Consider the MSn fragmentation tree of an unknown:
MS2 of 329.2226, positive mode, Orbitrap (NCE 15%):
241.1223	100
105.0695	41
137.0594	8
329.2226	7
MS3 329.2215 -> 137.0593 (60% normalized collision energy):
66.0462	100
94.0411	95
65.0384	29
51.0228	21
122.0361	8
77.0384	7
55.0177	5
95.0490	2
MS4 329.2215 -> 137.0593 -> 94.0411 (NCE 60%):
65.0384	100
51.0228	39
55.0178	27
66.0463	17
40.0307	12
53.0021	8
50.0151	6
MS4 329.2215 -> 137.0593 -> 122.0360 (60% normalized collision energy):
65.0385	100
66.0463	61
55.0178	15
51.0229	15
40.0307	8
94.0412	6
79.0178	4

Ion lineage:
C20H29N2O2+ -(C12H20N2)-> C8H9O2+ -(C2H3O)-> C6H6O+
C20H29N2O2+ -(C12H20N2)-> C8H9O2+ -(CH3)-> C7H6O2+
adduct	[M+H]+
formula	C20H28N2O2
smiles	COc1cc(CNCCN(C)C)ccc1OCCc1ccccc1
